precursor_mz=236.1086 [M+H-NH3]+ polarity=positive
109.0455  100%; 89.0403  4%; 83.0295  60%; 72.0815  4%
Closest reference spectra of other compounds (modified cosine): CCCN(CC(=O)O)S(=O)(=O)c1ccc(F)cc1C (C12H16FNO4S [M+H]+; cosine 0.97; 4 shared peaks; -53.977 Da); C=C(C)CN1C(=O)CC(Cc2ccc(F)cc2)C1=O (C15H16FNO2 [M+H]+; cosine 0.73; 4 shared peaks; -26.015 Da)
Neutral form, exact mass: 252.1274
Which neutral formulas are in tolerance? C6H17FN8S (-0.9 ppm), C13H17FN2O2 (+1.9 ppm), C6H14F2N8O (+8.0 ppm); 12 CHNOPSFCl formulas within 10 ppm
Provide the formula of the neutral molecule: C13H17FN2O2
Present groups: amide; benzene ring; aryl fluoride
Molecular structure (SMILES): CC(C)(CNC(=O)Cc1cccc(F)c1)C(N)=O
Instrument: Bruker timsTOF Pro 2
CE: 60 eV
CCS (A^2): 151.7
